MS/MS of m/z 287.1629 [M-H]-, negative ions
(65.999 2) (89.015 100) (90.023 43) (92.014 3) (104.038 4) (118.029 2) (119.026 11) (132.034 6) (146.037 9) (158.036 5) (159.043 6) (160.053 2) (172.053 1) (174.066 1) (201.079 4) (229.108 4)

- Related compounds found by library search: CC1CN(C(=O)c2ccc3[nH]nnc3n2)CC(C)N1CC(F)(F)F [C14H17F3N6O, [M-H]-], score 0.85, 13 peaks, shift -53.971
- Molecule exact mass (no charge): 288.1699
- What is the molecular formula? C14H20N6O
- Exercise: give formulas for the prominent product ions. 201.079 C10H9N4O-
- Neutral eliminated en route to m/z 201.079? C4H10N2
- Structure, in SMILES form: CCC(C)N1CCN(C(=O)c2ccc3[nH]nnc3n2)CC1
- Instrument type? Bruker timsTOF Pro 2
- Collision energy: 60 eV
- Collision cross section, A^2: 177.9
